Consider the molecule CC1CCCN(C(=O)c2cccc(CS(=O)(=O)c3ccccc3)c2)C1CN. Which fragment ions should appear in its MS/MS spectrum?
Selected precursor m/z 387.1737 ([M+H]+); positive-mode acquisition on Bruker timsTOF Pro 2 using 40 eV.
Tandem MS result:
229.147 100 C15H19NO+
259.043 41 C14H11O3S+
246.174 30 C15H22N2O+
112.113 20 C7H14N+
118.042 16 C8H6O+
370.149 16 C21H24NO3S+
95.086 11 C7H11+
90.047 4 C7H6+
133.029 2
387.175 2 C21H27N2O3S+
